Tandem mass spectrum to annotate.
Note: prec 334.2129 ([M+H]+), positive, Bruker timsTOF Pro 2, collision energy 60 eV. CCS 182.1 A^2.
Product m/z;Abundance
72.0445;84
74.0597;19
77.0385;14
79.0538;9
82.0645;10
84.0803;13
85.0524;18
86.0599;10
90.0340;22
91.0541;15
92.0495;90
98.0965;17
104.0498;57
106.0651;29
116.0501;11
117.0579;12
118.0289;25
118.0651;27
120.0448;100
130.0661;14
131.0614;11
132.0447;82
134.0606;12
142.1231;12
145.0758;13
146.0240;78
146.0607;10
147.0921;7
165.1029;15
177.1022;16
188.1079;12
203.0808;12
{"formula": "C18H27N3O3", "groups": "amide; tertiary amine; benzene ring; morpholine", "smiles": "CCC1(C)COCCN1CC(=O)Nc1cccc(C(=O)N(C)C)c1", "name": "3-[2-(3-ethyl-3-methylmorpholin-4-yl)acetamido]-N,N-dimethylbenzamide"}
